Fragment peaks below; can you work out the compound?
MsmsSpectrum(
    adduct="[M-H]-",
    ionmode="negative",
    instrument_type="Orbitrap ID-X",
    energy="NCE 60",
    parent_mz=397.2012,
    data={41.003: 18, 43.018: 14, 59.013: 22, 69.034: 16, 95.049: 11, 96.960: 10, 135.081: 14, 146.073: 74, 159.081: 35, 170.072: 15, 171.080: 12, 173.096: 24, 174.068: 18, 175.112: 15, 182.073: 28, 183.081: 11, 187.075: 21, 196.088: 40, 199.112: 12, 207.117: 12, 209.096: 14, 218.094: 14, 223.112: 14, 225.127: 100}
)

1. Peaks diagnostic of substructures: 59.013 = acetate or sugar cross-ring ion
2. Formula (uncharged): C24H30O5
3. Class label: Fatty Acyls / Fatty alcohols
4. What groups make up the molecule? carboxylic acid, alcohol, benzene ring, alkyne
5. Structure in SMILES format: CC#CCC(C)C(O)C=CC1C(O)CC2Oc3c(CCCC(=O)O)cccc3C21
6. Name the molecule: beraprost
